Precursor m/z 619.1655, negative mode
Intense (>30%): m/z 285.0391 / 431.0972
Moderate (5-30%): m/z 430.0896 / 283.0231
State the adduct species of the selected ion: [M-H]-. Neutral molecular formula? C29H32O15. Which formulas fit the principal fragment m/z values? 431.0972 C21H19O10-; 430.0896 C21H18O10-; 285.0391 C15H9O6-; 283.0231 C15H7O6-. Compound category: Flavonoids / Flavonoid glycosides. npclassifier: Shikimates and Phenylpropanoids; Flavonoids. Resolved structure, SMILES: CC(=O)OC1C(C)OC(Oc2c(-c3ccc(O)cc3)oc3cc(OC4OC(C)C(O)C(O)C4O)cc(O)c3c2=O)C(O)C1O. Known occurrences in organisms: Epimedium sutchuenense, Dryopteris crassirhizoma. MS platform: Orbitrap ID-X. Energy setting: NCE 30%.
